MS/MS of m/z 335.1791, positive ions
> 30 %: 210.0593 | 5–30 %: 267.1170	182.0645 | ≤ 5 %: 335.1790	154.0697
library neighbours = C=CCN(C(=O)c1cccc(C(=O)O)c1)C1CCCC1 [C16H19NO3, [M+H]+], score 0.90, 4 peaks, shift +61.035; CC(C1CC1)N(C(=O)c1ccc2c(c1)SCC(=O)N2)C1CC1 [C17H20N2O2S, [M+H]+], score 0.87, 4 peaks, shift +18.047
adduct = [M+H]+
formula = C18H26N2O2S
smiles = CC(C1CC1)N(C(=O)Cn1c2c(sc1=O)CCCCC2)C1CC1
name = N-cyclopropyl-N-(1-cyclopropylethyl)-2-{2-oxo-2H,3H,4H,5H,6H,7H,8H-cyclohepta[d][1,3]thiazol-3-yl}acetamide
instrument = Bruker timsTOF Pro 2
collision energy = 20 eV
ccs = 178.7
